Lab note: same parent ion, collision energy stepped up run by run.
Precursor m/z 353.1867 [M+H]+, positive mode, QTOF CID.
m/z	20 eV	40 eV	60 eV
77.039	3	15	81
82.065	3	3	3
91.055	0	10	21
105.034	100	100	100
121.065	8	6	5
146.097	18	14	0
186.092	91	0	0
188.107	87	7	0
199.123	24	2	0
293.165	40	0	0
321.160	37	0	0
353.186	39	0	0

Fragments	321.160 C20H21N2O2+, 293.165 C19H21N2O+, 199.123 C13H15N2+, 188.107 C12H14NO+, 186.092 C12H12NO+, 146.097 C10H12N+, 105.034 C7H5O+, 91.055 C7H7+
Formula	C21H24N2O3
Smiles	COC(C(=O)NC1CCN(C(=O)c2ccccc2)CC1)c1ccccc1
